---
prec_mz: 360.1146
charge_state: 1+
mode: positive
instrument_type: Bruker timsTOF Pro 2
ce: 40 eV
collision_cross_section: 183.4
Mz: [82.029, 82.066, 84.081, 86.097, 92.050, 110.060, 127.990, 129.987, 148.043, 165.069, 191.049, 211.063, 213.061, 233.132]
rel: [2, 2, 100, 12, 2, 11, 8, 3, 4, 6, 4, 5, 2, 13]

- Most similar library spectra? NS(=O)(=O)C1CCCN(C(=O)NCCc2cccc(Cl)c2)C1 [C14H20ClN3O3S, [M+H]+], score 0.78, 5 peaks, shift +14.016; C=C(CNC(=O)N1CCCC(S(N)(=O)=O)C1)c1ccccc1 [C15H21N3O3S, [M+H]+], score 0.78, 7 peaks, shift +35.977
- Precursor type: [M+H]+
- Which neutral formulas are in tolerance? C15H22ClN3O3S (+0.8 ppm), C13H24ClF2N3S2 (+1.4 ppm), C13H24ClFNO5P (+2.4 ppm), C11H15F2N9OS (-4.2 ppm); 95 CHNOPSFCl formulas within 10 ppm
- Neutral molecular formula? C15H22ClN3O3S
- Annotate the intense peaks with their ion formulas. 233.132 C10H21N2O2S+, 127.990 C5H3ClNO+, 110.060 C6H8NO+, 86.097 C5H12N+, 84.081 C5H10N+
- Annotated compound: 1-(4-chloro-1H-pyrrole-2-carbonyl)-N-cyclopentylpiperidine-3-sulfonamide
- What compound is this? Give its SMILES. O=C(c1cc(Cl)c[nH]1)N1CCCC(S(=O)(=O)NC2CCCC2)C1
